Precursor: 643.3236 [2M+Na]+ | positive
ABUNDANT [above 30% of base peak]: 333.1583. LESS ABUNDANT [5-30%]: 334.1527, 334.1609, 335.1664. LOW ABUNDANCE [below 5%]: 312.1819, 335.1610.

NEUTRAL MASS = 310.1681
FORMULA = C19H22N2O2
FRAGMENTS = 333.1583 C19H22N2NaO2+
INSTRUMENT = Bruker timsTOF Pro 2
COLLISION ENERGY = 20 eV
CCS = 253.1
